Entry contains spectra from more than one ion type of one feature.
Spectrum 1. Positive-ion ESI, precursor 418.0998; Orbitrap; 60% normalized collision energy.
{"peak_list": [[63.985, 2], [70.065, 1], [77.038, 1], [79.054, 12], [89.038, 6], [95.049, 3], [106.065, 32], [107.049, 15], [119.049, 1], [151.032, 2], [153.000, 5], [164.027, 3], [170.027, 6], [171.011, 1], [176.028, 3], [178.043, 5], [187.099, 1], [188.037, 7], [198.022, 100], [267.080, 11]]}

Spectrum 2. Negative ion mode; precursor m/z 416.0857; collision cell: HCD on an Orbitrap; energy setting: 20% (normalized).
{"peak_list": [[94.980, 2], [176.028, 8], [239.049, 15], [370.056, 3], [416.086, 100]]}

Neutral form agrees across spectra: 417.0925 from 418.0998 as [M+H]+; 417.0930 from 416.0857 as [M-H]-.
{"formula": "C18H19N5O3S2", "fragments": "from the [M+H]+ precursor, 267.080 C12H15N2O3S+, 198.022 C8H8NO3S+, 170.027 C7H8NO2S+, 106.065 C7H8N+, 89.038 C7H5+", "smiles": "Cc1ccc(S(N)(=O)=O)cc1C(=O)N1CCN(c2ncnc3sccc23)CC1"}
